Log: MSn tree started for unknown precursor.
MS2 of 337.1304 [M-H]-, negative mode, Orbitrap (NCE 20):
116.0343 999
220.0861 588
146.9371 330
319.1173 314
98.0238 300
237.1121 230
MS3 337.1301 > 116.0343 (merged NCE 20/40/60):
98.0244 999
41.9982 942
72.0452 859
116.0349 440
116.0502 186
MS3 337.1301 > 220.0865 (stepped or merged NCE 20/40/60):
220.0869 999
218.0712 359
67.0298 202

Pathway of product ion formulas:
C18H17N4O3- -(C4H7NO3)-> C14H10N3-
formula: C18H18N4O3
class: Imidazopyridines
smiles: O=C(O)CCC(=O)N1CCc2[nH]cnc2C1c1cccc2[nH]ccc12
